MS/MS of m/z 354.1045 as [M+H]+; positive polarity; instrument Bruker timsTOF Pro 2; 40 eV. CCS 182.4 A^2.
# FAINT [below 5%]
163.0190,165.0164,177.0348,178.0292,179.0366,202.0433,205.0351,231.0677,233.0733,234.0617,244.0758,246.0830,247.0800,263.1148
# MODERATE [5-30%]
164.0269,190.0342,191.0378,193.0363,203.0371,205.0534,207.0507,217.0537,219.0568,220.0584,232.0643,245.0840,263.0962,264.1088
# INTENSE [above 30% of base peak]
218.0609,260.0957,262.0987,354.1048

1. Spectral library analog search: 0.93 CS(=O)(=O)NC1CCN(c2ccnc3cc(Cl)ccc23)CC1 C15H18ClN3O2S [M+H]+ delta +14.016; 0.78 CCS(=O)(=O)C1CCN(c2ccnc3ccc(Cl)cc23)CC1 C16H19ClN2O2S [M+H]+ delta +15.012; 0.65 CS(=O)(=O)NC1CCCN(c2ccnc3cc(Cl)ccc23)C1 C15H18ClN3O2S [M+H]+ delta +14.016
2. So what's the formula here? C16H20ClN3O2S
3. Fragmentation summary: 260.0957 C14H15ClN3+; 245.0840 C14H14ClN2+; 232.0643 C12H11ClN3+; 217.0537 C12H10ClN2+; 205.0534 C11H10ClN2+; 203.0371 C11H8ClN2+; 191.0378 C10H8ClN2+; 164.0269 C9H7ClN+
4. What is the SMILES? CCS(=O)(=O)NC1CCN(c2ccnc3cc(Cl)ccc23)CC1
